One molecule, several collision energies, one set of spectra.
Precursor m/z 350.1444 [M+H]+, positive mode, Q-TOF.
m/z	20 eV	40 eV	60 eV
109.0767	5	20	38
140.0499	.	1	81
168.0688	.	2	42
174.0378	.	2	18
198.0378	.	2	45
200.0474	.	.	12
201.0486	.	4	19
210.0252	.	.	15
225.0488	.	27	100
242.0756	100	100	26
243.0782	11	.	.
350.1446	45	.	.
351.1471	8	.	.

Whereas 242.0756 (C13H12N3S+) is the most intense fragment under gentle conditions, 225.0488 (C13H9N2S+) prevails under harsh ones.
FORMULA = C19H19N5S
SMILES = Cc1nc(NC(C)c2ccnn2C)c2cc(-c3ccccc3)sc2n1
NAME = 2-methyl-N-[1-(1-methyl-1H-pyrazol-5-yl)ethyl]-6-phenylthieno[2,3-d]pyrimidin-4-amine
